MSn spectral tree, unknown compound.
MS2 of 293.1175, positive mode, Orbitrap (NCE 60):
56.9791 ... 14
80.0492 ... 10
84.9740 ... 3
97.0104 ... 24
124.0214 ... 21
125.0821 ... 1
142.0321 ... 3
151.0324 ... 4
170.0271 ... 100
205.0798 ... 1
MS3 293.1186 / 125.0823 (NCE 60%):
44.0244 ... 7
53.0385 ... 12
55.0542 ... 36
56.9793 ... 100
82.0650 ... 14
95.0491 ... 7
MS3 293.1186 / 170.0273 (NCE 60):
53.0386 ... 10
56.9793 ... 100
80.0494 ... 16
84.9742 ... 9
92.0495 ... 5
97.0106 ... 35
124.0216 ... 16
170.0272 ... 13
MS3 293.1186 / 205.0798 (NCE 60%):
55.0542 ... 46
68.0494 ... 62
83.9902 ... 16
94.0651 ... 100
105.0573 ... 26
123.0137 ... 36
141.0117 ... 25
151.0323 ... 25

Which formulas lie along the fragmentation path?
C12H17N6OS+, minus C7H8N2OS gives C5H9N4+
C12H17N6OS+, minus CH4N4O gives C11H13N2S+
Adduct	[M+H]+
Formula	C12H16N6OS
Smiles	[nH]1nnc(C(NC(=O)c2csc(C3CC3)n2)C(C)C)n1
